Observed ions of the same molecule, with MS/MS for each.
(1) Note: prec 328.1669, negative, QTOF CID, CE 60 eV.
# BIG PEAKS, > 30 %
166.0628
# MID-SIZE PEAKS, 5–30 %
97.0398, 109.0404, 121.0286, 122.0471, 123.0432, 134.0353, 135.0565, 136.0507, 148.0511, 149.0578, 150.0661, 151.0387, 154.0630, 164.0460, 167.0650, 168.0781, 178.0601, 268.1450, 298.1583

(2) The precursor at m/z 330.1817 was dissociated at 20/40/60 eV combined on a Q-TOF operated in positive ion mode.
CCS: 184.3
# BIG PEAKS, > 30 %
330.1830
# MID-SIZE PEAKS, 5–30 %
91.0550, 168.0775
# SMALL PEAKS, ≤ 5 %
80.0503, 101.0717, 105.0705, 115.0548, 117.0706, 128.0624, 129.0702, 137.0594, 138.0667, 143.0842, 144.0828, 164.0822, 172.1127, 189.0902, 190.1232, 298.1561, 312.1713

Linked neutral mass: 329.1742 from 328.1669 as [M-H]-, 329.1744 from 330.1817 as [M+H]+
1. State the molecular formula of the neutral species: C18H23N3O3
2. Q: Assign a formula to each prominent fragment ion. from the [M-H]- precursor, 168.0781 C7H10N3O2-, 166.0628 C7H8N3O2-, 164.0460 C7H6N3O2-, 148.0511 C7H6N3O-, 134.0353 C6H4N3O-
3. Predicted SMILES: COCc1nc(O)cc(N2CCC(CO)(c3ccccc3)CC2)n1
